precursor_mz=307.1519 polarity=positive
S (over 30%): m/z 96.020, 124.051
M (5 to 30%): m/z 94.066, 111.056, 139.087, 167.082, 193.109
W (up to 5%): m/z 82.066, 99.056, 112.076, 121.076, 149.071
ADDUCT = [M+H]+
NEUTRAL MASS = 306.1440
FORMULA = C13H18N6O3
FRAGMENTS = 193.109 C9H13N4O+, 167.082 C8H11N2O2+, 124.051 C5H6N3O+, 111.056 C5H7N2O+, 96.020 C3H2N3O+
SMILES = CCn1ncc(C(=O)NC2COCC2Oc2cnn(C)c2)n1
INSTRUMENT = Bruker timsTOF Pro 2
COLLISION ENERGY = 40 eV
CCS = 172.8
